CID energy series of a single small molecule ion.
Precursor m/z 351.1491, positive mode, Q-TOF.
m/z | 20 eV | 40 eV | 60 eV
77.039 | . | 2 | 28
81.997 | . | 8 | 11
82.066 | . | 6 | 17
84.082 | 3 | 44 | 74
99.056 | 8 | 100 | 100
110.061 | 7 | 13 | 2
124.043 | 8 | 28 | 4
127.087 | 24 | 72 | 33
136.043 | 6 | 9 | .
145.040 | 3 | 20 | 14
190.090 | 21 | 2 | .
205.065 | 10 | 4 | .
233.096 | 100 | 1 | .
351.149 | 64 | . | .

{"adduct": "[M+H]+", "formula": "C16H22N4O3S", "smiles": "CCCS(=O)(=O)NC1CCN(c2nc(-c3ccccc3)no2)CC1"}
